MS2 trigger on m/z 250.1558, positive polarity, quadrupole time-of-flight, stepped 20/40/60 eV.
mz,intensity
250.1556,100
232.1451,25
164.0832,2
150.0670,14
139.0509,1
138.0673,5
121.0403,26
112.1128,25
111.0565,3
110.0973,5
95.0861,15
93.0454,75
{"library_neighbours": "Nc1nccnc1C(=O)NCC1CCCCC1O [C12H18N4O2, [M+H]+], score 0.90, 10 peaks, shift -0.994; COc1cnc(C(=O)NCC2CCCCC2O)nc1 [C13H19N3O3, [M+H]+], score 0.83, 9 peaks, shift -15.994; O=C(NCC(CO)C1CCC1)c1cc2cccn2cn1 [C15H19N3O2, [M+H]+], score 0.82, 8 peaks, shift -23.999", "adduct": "[M+H]+", "candidate_formulas": "C10H20FN3O3 (-1.4 ppm), C13H19N3O2 (+3.2 ppm), C11H24NO3P (-3.4 ppm), C12H24ClNO2 (-4.1 ppm), C8H20ClN7 (+6.6 ppm)", "formula": "C13H19N3O2", "fragments": "232.1451 C13H18N3O+, 121.0403 C6H5N2O+, 112.1128 C7H14N+, 95.0861 C7H11+, 93.0454 C5H5N2+", "neutral_losses": "H2O (water) to 232.1451", "smiles": "Cc1cnc(C(=O)N2CCCC(CO)CC2)cn1"}
